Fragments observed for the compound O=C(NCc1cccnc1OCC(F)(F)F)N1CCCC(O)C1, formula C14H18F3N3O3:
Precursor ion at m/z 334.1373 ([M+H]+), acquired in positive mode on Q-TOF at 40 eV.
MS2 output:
over 30%:
84.0810; 190.0481
5 to 30%:
92.0499; 102.0917; 110.0604; 128.0715; 162.0533
up to 5%:
82.0651; 110.0402; 178.0479; 233.0545
